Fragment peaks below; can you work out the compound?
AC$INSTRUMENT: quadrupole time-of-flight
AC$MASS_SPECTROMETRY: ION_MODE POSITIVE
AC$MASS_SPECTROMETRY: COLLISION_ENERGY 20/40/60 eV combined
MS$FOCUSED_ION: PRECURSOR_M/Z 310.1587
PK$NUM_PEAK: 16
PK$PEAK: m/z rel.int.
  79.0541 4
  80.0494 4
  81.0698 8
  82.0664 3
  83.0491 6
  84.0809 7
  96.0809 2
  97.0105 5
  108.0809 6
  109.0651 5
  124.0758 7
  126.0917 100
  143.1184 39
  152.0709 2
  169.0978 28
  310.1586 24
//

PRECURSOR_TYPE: [M+H]+
Proposed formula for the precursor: C15H24N3O2S+
Major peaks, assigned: 169.0978 C8H13N2O2+, 143.1184 C7H15N2O+, 126.0917 C7H12NO+, 124.0758 C7H10NO+, 81.0698 C6H9+
Which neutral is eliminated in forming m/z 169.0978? C7H11NS
Substructure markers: 84.0809 = tetrahydropyridinium (piperidine type)
What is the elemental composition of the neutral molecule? C15H23N3O2S
Structural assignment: CC(CNC(=O)N1CCCC(CC(N)=O)C1)c1ccsc1
